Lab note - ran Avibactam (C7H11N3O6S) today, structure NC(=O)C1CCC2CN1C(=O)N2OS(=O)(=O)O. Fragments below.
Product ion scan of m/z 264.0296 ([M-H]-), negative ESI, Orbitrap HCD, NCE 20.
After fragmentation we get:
264.028 (100)  95.952 (15)  96.960 (13)  79.957 (9)
